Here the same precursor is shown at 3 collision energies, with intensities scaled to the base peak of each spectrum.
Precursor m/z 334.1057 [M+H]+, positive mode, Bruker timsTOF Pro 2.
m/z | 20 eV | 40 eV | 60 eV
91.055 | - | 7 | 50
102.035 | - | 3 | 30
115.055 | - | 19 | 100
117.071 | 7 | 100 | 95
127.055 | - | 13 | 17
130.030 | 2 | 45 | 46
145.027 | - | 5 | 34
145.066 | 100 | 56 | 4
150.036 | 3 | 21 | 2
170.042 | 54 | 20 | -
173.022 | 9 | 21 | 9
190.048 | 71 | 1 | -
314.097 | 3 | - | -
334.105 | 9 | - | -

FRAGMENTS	190.048 C8H7F3NO+; 173.022 C8H4F3O+; 145.027 C7H4F3+
FORMULA	C18H14F3NO2
SMILES	O=C(NCCc1cc2ccccc2o1)c1ccccc1C(F)(F)F
